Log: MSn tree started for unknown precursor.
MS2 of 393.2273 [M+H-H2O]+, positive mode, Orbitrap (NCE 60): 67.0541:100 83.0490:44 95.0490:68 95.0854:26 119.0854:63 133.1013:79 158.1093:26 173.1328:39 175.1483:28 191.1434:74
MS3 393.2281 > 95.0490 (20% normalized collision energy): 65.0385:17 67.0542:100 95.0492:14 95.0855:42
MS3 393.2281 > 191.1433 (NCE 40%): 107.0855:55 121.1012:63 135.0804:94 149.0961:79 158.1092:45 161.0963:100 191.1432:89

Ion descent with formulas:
C22H33O6+ -(C16H26O5)-> C6H7O+
C22H33O6+ -(C9H14O5)-> C13H19O+
Suggest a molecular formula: C22H34O7. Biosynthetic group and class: Terpenoids > Diterpenoids > Labdane diterpenoids. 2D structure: C=CC1(C)CC(=O)C2(O)C(C)(O1)C(OC(C)=O)C(O)C1C(C)(C)CCC(O)C12C. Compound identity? forskolin.
